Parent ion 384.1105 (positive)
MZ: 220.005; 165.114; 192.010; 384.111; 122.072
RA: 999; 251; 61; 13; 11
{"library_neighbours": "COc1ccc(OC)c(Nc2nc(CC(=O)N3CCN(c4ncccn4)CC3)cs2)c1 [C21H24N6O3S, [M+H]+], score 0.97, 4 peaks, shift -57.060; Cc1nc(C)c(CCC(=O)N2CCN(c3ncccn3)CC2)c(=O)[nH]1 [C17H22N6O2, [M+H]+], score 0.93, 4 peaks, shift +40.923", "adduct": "[M+H]+", "formula": "C16H16F3N5OS", "precursor_ion": "C16H17F3N5OS+", "fragments": "220.005 C8H5F3NOS+; 192.010 C7H5F3NS+; 165.114 C8H13N4+", "smiles": "O=C(CSc1ccc(C(F)(F)F)cn1)N1CCN(c2ncccn2)CC1", "name": "1-[4-(pyrimidin-2-yl)piperazin-1-yl]-2-{[5-(trifluoromethyl)pyridin-2-yl]sulfanyl}ethan-1-one", "instrument": "Bruker timsTOF Pro 2", "collision_energy": "20 eV", "ccs": "188.3"}
